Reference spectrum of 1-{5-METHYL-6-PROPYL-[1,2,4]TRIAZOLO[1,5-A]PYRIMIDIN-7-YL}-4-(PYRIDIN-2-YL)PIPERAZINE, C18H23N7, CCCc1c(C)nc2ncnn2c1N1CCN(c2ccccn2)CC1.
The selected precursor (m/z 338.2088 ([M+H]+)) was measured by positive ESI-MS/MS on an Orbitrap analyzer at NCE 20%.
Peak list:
small (below 5%) at m/z 148.0864 [C8H10N3+]	218.1394 [C11H16N5+].
medium (5-30%) at m/z 237.1118.
large (above 30% of base peak) at m/z 338.2084 [C18H24N7+]	147.0912 [C9H11N2+].
